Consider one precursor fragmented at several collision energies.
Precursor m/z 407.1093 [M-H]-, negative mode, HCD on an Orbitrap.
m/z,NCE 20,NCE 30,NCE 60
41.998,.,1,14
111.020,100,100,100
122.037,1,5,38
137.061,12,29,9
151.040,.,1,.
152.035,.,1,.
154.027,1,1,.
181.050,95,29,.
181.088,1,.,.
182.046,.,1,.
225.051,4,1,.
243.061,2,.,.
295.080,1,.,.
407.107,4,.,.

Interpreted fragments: 181.050 C9H9O4-; 137.061 C8H9O2-; 122.037 C7H6O2-; 111.020 C4H3N2O2-; 41.998 CNO-. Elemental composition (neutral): C18H20N2O9. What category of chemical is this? Nucleosides, nucleotides, and analogues / Pyrimidine nucleosides. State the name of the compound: Kipukasin H. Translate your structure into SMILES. COc1cc(O)cc(C)c1C(=O)OC1C(O)C(CO)OC1n1ccc(=O)[nH]c1=O. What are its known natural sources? Aspergillus versicolor.
